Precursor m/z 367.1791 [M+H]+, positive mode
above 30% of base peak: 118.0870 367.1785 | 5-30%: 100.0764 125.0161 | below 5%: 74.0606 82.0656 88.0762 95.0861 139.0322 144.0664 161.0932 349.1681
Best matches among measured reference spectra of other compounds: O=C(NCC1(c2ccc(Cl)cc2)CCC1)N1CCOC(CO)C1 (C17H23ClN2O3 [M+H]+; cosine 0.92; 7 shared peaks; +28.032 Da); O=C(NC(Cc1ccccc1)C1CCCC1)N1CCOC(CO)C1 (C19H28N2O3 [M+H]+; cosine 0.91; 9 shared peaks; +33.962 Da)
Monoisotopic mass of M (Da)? 366.1710
State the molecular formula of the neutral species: C19H27ClN2O3
Proposed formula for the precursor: C19H28ClN2O3+
Major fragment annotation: 144.0664 C6H10NO3+; 125.0161 C7H6Cl+; 118.0870 C5H12NO2+; 100.0764 C5H10NO+; 88.0762 C4H10NO+; 74.0606 C3H8NO+
Substance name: N-{[1-(3-chlorophenyl)cyclohexyl]methyl}-2-(hydroxymethyl)morpholine-4-carboxamide
Structure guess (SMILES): O=C(NCC1(c2cccc(Cl)c2)CCCCC1)N1CCOC(CO)C1
MS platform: Bruker timsTOF Pro 2
Which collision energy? 20/40/60 eV combined
CCS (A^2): 180.6
